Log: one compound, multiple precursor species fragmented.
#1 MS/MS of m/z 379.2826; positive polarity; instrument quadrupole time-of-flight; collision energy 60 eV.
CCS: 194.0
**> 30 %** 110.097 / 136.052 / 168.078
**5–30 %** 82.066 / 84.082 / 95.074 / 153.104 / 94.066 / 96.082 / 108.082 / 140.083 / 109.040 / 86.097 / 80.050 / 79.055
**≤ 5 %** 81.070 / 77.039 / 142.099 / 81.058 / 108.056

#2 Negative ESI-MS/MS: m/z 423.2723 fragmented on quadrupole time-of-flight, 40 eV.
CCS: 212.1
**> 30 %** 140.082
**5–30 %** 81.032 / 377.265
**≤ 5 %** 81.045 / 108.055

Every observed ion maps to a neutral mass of 378.2753 from 379.2826 as [M+H]+, 378.2741 from 423.2723 as [M+HCOO]-.
1. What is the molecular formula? C19H34N6O2
2. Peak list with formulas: from the [M+HCOO]- precursor, 377.265 C19H33N6O2-, 140.082 C6H10N3O-, 81.045 C4H5N2-
3. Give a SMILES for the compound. COCCn1cc(NC(=O)NCC2(N3CCCCC3)CCN(C)CC2)cn1
4. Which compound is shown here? 3-[1-(2-methoxyethyl)-1H-pyrazol-4-yl]-1-({1'-methyl-[1,4'-bipiperidin]-4'-yl}methyl)urea
